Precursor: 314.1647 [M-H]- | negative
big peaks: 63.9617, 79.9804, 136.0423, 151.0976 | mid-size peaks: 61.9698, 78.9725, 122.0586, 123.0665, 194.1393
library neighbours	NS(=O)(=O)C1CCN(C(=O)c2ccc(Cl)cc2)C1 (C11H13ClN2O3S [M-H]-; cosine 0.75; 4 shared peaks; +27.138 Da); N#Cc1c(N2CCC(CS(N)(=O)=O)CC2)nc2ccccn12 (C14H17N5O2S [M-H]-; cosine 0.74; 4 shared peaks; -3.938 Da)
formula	C13H25N5O2S
fragments	151.0976 C7H11N4-; 79.9804 H2NO2S-; 63.9617 O2S-
smiles	CCCCS(=O)(=O)NCCNc1cc(NCC)nc(C)n1
instrument	Orbitrap ID-X
collision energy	NCE 60
